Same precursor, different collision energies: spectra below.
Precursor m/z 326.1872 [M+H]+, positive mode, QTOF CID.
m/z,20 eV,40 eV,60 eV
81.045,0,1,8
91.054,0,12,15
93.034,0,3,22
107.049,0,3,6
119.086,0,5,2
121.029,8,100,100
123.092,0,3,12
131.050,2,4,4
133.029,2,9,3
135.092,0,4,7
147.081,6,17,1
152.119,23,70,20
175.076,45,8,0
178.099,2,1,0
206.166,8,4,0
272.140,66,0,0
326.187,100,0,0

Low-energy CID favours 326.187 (C19H24N3O2+), whereas high-energy CID favours 121.029 (C7H5O2+).
{"formula": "C19H23N3O2", "smiles": "n1ccc(C2CCCN(C(=O)c3ccccc3OC3CCC3)C2)[nH]1"}
